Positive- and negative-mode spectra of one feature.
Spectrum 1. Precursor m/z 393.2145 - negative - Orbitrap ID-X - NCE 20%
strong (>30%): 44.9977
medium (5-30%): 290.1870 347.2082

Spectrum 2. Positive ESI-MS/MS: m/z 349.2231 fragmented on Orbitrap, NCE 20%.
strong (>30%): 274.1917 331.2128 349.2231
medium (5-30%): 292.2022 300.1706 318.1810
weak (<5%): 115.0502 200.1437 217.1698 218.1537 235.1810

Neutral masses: 348.2163 from 393.2145 as [M+HCOO]-, 348.2158 from 349.2231 as [M+H]+.
formula	C18H28N4O3
fragments	from the [M+H]+ precursor, 331.2128 C18H27N4O2+, 318.1810 C17H24N3O3+, 300.1706 C17H22N3O2+, 292.2022 C16H26N3O2+, 274.1917 C16H24N3O+
smiles	c1(C(O)CN2CCC(CNC(=O)CNC(=O)NC)CC2)ccccc1
name	N-{[1-(2-hydroxy-2-phenylethyl)piperidin-4-yl]methyl}-2-[(methylcarbamoyl)amino]acetamide
